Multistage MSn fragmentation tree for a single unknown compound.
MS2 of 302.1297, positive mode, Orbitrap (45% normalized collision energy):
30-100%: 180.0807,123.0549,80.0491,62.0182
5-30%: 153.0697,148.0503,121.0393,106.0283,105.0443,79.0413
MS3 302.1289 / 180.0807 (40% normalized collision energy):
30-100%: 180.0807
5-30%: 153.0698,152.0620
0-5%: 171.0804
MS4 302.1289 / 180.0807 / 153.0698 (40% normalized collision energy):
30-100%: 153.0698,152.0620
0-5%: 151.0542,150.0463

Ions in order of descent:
C19H16N3O+, minus C6H6N2O gives C13H10N+, minus CHN gives C12H9+
Adduct: [M+H]+
Formula: C19H15N3O
Smiles: O=C(NN=Cc1ccc2c3c(cccc13)CC2)c1cccnc1
